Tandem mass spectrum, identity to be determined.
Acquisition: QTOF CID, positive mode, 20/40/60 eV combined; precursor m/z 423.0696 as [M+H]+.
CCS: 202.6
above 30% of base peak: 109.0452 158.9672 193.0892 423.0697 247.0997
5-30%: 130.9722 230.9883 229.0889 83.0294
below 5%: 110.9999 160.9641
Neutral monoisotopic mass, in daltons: 422.0616
Write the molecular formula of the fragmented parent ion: C18H17ClFN4O3S+
Fragment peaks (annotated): 230.9883 C9H8ClO3S+, 130.9722 C5H4ClS+, 109.0452 C7H6F+
Hallmark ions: 109.0452 = fluorobenzyl
Best-fit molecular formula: C18H16ClFN4O3S
Compute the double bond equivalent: 12
Anyone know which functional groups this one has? amide; benzene ring; aryl fluoride; aryl chloride
What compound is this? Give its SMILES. O=C(CCS(=O)(=O)c1ccc(Cl)cc1)Nc1ncn(Cc2cccc(F)c2)n1
